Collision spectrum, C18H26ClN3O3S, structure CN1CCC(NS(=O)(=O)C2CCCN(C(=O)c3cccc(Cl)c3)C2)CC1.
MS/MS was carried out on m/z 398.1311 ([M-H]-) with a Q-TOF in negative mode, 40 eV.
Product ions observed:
strong (>30%): 177.071
medium (5-30%): 159.060 64.970 63.962
weak (<5%): 178.067 176.064
CCS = 193.4
